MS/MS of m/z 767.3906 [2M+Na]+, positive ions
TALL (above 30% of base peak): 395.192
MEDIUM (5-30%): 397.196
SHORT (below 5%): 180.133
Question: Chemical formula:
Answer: C19H27F3N2O2
Question: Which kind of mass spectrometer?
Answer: Bruker timsTOF Pro 2
Question: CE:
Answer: 60 eV
Question: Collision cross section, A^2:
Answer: 272.1
